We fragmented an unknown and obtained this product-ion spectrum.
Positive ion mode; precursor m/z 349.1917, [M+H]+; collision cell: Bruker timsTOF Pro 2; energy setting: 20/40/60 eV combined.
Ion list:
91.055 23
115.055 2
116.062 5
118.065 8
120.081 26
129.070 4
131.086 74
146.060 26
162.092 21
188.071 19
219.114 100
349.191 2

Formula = C22H24N2O2
Smiles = N(C)(C(=O)c1ccc2c(c1)CCN2C(C)=O)C1CCCc2ccccc21
